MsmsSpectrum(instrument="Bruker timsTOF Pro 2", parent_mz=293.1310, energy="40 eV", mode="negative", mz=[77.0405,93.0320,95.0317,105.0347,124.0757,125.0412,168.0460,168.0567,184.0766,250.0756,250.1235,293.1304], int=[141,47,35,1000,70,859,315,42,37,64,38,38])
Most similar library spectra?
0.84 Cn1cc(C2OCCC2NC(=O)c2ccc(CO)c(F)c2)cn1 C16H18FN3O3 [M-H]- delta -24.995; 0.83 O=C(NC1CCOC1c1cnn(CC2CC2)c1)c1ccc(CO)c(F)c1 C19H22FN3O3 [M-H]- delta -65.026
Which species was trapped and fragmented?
[M-H]-
Monoisotopic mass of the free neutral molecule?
294.1380
Formulas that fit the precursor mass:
C15H19FN2O3 (+1.0 ppm), C8H19FN8OS (-1.3 ppm), C14H24ClFO3 (-5.2 ppm), C15H22ClF3 (+7.0 ppm); 25 CHNOPSFCl formulas within 10 ppm
Identify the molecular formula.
C15H19FN2O3
Give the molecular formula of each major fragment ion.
125.0412 C7H6FO-, 124.0757 C7H10NO-, 105.0347 C7H5O-
Suggested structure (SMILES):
c1c(C(=O)NC2CCC(=O)NC2(C)C)ccc(CO)c1F
